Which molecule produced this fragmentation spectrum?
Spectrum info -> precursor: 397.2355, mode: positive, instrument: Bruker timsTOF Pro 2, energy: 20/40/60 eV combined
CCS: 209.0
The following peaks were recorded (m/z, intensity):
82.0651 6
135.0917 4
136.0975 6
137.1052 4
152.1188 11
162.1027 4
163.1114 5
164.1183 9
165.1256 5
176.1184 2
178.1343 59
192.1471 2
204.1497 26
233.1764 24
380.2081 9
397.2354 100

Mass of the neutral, [M+H]+ basis: 397.2355 - 1.0073 = 396.2282 Da
Accurate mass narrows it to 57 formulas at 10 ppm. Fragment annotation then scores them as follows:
C18H29FN6O3 -0.7 ppm, 89%
C19H33N4O3P -2.0 ppm, 87%
C21H28N6O2 +2.1 ppm, 90%
C16H29ClN10 +4.3 ppm, 88%
Product-ion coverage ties C21H28N6O2 with C18H29FN6O3; formula assigned as C21H28N6O2 (+2.1 ppm, RDBE 11).
Main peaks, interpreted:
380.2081 C21H26N5O2+, loss of ammonia (H3N)
233.1764 C13H21N4+, loss of C8H8N2O2
204.1497 C12H18N3+, loss of C9H11N3O2
178.1343 C10H16N3+, loss of C11H13N3O2
164.1183 C9H14N3+, loss of C12H15N3O2
152.1188 C8H14N3+, loss of C13H15N3O2
82.0651 C5H8N+, loss of C16H21N5O2
So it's c1(C(C)C)nc(C)cc(N2CCN(CC(=O)Nc3ccccc3C(N)=O)CC2)n1, which fits C21H28N6O2.
